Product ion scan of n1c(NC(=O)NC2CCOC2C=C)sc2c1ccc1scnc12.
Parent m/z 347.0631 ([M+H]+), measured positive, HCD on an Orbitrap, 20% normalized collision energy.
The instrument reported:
peak|Ion m/z|Abund
1|97.065|27
2|114.091|205
3|208.000|999
4|233.979|201
5|347.063|152
